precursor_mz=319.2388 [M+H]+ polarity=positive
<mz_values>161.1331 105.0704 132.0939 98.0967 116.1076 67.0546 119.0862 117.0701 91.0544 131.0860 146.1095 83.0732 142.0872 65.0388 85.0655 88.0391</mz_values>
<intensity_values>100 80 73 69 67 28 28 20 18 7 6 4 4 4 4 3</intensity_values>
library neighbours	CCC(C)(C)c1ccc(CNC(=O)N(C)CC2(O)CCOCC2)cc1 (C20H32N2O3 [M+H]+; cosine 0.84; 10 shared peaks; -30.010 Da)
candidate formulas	C16H31FN2O3 (-1.1 ppm), C19H30N2O2 (+2.5 ppm), C18H35ClO2 (-3.3 ppm), C14H31ClN6 (+5.2 ppm); 9 CHNOPSFCl formulas within 10 ppm
formula	C19H30N2O2
groups	alcohol; urea; benzene ring
name	3-[(3-hydroxycyclobutyl)methyl]-3-methyl-1-{[4-(2-methylbutan-2-yl)phenyl]methyl}urea
smiles	CCC(C)(C)c1ccc(CNC(=O)N(C)CC2CC(O)C2)cc1
instrument	Bruker timsTOF Pro 2
collision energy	40 eV
ccs	186.7
